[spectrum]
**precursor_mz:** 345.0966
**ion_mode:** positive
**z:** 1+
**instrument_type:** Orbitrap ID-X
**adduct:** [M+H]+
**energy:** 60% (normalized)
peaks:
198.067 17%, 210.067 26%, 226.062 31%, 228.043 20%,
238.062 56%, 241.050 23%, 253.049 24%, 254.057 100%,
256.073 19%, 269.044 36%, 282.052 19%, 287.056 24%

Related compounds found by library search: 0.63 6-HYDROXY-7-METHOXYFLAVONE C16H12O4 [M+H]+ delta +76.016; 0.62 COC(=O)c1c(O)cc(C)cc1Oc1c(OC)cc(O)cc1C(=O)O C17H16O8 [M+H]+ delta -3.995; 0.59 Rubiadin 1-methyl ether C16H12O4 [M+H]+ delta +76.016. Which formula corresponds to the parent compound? C18H16O7. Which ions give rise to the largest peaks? 287.056 C15H11O6+; 282.052 C16H10O5+; 269.044 C15H9O5+; 256.073 C15H12O4+; 254.057 C15H10O4+; 253.049 C15H9O4+; 238.062 C15H10O3+. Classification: Benzenoids > Anthracenes. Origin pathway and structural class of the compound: Polyketides; Polycyclic aromatic polyketides; Anthraquinones and anthrones. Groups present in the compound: ketone, phenol, methoxy, benzene ring. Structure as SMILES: COc1cc2c(c(O)c1OC)C(=O)c1c(cc(C)c(O)c1OC)C2=O. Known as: Obtusin.
